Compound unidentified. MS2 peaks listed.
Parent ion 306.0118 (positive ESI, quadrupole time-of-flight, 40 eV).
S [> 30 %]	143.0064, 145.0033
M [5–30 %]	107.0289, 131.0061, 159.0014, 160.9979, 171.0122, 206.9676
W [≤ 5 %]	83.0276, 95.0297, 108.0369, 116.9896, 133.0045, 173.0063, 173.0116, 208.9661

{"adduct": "[M+H]+", "neutral_mass": "305.0037", "precursor_ion": "C10H10ClFN3O3S+", "fragments": "206.9676 C7H5ClFO2S+, 143.0064 C7H5ClF+, 107.0289 C7H4F+", "formula": "C10H9ClFN3O3S", "rdbe": "7", "groups": "aniline nitrogen, sulfonamide, benzene ring, aryl fluoride, aryl chloride", "smiles": "Cc1cc(S(=O)(=O)Nc2nonc2C)c(Cl)cc1F"}
